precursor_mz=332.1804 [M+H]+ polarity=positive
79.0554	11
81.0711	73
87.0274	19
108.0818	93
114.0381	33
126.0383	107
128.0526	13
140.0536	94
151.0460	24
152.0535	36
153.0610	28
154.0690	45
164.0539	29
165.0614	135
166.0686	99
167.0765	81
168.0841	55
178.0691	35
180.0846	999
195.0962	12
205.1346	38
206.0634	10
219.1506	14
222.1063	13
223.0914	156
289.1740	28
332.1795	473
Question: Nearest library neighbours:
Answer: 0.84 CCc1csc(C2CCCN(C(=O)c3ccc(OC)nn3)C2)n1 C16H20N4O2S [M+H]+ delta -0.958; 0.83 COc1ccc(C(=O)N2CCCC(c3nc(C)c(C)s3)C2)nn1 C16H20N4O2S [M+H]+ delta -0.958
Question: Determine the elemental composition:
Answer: C18H25N3OS
Question: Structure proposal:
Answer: Cc1nc(C2CCCN(C(=O)C3(C#N)CCCCC3)C2)sc1C
Question: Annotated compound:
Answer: 1-[3-(4,5-dimethyl-1,3-thiazol-2-yl)piperidine-1-carbonyl]cyclohexane-1-carbonitrile
Question: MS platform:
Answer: Bruker timsTOF Pro 2
Question: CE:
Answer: 40 eV
